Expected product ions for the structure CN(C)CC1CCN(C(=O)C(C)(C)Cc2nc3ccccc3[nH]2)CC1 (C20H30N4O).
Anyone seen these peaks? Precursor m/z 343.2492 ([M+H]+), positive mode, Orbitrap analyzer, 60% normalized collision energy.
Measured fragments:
98.0963 27 C6H12N+
119.0602 3 C7H7N2+
120.0443 2
131.0603 3 C8H7N2+
158.0837 9 C10H10N2+
173.1073 100 C11H13N2+
201.1022 10 C12H13N2O+
202.1088 3
